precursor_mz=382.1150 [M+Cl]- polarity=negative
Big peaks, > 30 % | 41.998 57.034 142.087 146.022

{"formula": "C15H20F3N3O3", "diagnostic_ions": "41.998 = cyanate", "smiles": "CC1COCC(CO)(CNC(=O)c2ccnc(C(F)(F)F)c2)N1C", "instrument": "Orbitrap ID-X", "collision_energy": "NCE 60"}
